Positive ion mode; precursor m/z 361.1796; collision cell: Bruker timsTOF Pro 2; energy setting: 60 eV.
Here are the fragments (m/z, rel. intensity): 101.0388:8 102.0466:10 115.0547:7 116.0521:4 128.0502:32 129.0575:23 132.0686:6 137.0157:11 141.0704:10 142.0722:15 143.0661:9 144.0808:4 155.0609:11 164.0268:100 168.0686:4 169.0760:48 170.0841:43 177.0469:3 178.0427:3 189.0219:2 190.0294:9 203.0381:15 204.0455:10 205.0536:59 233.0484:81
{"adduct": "[M+H]+", "precursor_ion": "C19H26ClN4O+", "formula": "C19H25ClN4O", "name": "({1-[4-(4-chloro-3,5-dimethyl-1H-pyrazol-1-yl)benzoyl]piperidin-3-yl}methyl)(methyl)amine", "smiles": "CNCC1CCCN(C(=O)c2ccc(-n3nc(C)c(Cl)c3C)cc2)C1"}
